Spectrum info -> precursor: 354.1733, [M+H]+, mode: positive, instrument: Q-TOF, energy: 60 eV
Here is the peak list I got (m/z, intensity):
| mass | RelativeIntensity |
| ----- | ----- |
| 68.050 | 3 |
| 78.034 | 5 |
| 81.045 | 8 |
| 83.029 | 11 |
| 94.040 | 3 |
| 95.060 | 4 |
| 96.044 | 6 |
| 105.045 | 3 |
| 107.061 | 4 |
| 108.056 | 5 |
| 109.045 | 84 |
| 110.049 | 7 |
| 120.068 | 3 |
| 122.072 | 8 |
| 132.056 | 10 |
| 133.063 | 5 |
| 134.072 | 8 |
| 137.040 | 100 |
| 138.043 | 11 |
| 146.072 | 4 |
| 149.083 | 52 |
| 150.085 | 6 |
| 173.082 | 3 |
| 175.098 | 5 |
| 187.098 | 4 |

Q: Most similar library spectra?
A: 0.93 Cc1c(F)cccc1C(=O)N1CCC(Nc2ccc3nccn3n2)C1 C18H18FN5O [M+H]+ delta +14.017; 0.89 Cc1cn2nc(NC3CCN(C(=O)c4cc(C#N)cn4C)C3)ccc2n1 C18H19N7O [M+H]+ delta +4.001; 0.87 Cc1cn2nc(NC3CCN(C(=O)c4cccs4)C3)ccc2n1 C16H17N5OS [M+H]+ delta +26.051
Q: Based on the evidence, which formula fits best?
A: C19H20FN5O
Q: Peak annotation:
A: 149.083 C7H9N4+, 137.040 C8H6FO+, 134.072 C7H8N3+, 132.056 C7H6N3+, 109.045 C7H6F+
Q: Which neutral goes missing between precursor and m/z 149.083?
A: C12H12FNO
Q: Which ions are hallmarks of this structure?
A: 109.045 = fluorobenzyl
Q: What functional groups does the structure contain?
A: amide, benzene ring, pyrrolidine, imidazole, aryl fluoride
Q: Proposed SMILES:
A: Cc1cn2nc(NC3CCN(C(=O)c4ccc(F)c(C)c4)C3)ccc2n1
